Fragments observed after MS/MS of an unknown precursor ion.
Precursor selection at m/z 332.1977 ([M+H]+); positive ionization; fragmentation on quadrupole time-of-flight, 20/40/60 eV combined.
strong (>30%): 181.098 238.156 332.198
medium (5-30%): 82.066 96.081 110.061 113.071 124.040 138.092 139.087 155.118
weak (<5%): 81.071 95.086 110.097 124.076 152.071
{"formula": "C18H25N3O3", "groups": "lactam, urea, benzene ring, piperidine", "smiles": "CC(CNC(=O)N1CCC2(CC1)CNC(=O)C2)Oc1ccccc1", "name": "3-oxo-N-(2-phenoxypropyl)-2,8-diazaspiro[4.5]decane-8-carboxamide"}
